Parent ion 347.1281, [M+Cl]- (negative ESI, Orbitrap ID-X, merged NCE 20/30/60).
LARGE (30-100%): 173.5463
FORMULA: C17H20N4O2
PRECURSOR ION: C17H20ClN4O2-
